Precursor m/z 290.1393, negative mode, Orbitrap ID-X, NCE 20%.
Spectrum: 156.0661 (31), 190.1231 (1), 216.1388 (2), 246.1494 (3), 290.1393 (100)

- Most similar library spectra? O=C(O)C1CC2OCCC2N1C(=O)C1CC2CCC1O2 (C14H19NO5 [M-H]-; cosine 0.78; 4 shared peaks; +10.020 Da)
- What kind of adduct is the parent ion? [M-H]-
- Possible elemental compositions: C14H23F2NOS (-0.9 ppm), C11H22ClN5O2 (+1.3 ppm), C16H21NO4 (-1.7 ppm), C9H18FN7O3 (+3.6 ppm), C9H21N7O2S (-4.0 ppm); 9 CHNOPSFCl formulas within 5 ppm
- Formula: C16H21NO4
- Can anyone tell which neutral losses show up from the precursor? CO2 (carbon dioxide) to 246.1494
- SMILES: O=C(O)C1CC2OCCC2N1C(=O)C1CC2C=CC1CC2
